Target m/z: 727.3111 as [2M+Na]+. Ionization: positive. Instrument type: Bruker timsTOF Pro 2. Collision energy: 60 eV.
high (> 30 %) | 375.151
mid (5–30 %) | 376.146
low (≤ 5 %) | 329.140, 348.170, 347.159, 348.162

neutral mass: 352.1598
formula: C18H22F2N2O3
